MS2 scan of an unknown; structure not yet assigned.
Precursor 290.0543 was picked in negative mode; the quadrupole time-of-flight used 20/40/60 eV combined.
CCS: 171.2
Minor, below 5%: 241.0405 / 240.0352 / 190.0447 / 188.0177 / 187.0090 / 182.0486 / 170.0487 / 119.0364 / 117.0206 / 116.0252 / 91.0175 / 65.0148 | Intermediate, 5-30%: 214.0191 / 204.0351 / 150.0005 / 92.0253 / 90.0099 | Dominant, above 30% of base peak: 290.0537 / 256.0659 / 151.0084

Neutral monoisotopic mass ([M-H]-): 290.0543 + 1.0073 = 291.0616 Da
A 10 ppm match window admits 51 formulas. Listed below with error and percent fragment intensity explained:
C13H19Cl2NS +0.2 ppm, 67%
C12H13N5S2 +1.2 ppm, 95%
C11H15ClFN3OS +2.5 ppm, 68%
C10H15FN3O2PS +3.1 ppm, 69%
Fragment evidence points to C12H13N5S2; deviation +1.2 ppm, 9 rings plus double bonds.
Explained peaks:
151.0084 C5H3N4S-, loss of C7H9NS
150.0005 C5H2N4S-, loss of C7H10NS
119.0364 C5H3N4-, loss of C7H9NS2
92.0253 C4H2N3-, loss of C8H10N2S2
90.0099 C4N3-, loss of C8H12N2S2
Q: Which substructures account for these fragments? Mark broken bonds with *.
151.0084 *Sc1ncc(C#N)c(N)n1
150.0005 *Sc1ncc(C#N)c(N)n1
119.0364 *c1ncc(C#N)c(N)n1
92.0253 *c1ncc(*)c(N)n1
Top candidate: 4-amino-2-{[(2-propyl-1,3-thiazol-4-yl)methyl]sulfanyl}pyrimidine-5-carbonitrile, C12H13N5S2, SMILES CCCc1nc(CSc2ncc(C#N)c(N)n2)cs1
